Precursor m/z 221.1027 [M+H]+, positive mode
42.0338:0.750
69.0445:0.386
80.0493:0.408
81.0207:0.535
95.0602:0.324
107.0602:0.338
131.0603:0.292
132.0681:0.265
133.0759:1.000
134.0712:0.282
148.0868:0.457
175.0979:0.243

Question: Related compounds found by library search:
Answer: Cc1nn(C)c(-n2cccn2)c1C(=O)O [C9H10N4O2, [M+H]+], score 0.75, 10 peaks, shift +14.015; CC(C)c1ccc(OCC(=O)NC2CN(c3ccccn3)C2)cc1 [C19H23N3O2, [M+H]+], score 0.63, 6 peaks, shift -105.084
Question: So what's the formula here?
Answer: C10H12N4O2
Question: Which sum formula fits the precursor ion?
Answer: C10H13N4O2+
Question: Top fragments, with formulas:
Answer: 107.0602 C6H7N2+; 80.0493 C5H6N+; 69.0445 C3H5N2+
Question: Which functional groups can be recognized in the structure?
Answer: carboxylic acid, pyrazole
Question: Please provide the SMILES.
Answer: Cc1cnn(-c2c(C(=O)O)c(C)nn2C)c1
Question: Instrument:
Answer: Orbitrap ID-X
Question: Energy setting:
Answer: NCE 60
